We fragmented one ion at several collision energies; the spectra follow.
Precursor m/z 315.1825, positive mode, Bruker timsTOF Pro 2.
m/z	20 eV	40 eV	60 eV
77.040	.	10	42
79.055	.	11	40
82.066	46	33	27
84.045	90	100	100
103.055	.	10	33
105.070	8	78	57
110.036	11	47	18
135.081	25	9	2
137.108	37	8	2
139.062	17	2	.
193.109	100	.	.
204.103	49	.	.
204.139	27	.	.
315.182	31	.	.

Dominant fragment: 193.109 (C9H13N4O+) at low energy, 84.045 (C4H6NO+) at high energy.
adduct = [M+H]+
fragments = 204.139 C13H18NO+; 204.103 C12H14NO2+; 193.109 C9H13N4O+; 139.062 C5H7N4O+; 135.081 C9H11O+; 110.036 C4H4N3O+; 105.070 C8H9+; 103.055 C8H7+
formula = C17H22N4O2
smiles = Cc1cccc(C)c1OC1CCN(C(=O)c2cn(C)nn2)CC1
name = 4-(2,6-dimethylphenoxy)-1-(1-methyl-1H-1,2,3-triazole-4-carbonyl)piperidine
